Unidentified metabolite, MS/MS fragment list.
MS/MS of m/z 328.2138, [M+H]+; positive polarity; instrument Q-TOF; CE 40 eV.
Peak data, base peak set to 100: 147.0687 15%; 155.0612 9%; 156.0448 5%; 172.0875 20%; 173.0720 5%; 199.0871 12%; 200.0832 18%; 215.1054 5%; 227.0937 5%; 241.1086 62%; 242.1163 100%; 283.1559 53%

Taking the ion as [M+H]+, the neutral mass is 328.2138 - 1.0073 = 327.2065 Da.
Candidates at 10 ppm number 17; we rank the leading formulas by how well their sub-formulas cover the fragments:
C18H25N5O +1.9 ppm, 100%
C10H29N7O3S +3.9 ppm, 81%
C17H30ClN3O -3.7 ppm, 76%
C18H33NS2 +3.3 ppm, 71%
Scoring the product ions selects C18H25N5O (mass error +1.9 ppm, RDBE 9).
Identify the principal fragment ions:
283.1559 C16H19N4O+, loss of dimethylamine or ethylamine (C2H7N)
242.1163 C13H14N4O+, loss of C5H12N
241.1086 C13H13N4O+, loss of C5H13N
200.0832 C11H10N3O+, loss of C7H16N2
172.0875 C10H10N3+, loss of C8H16N2O
Annotation: CN(C)CCN(C(=O)c1cccc(Nc2cnn(C)c2)c1)C1CC1, C18H25N5O
